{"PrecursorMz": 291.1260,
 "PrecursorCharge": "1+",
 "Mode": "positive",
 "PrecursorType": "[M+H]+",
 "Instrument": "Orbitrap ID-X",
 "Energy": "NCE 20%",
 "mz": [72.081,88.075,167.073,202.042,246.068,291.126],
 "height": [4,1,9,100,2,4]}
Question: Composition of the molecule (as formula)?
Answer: C16H19ClN2O
Question: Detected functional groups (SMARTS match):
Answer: tertiary amine; benzene ring; pyridine; aryl chloride
Question: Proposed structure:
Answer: CN(C)CCOC(c1ccc(Cl)cc1)c1ccccn1
Question: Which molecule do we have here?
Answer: carbinoxamine
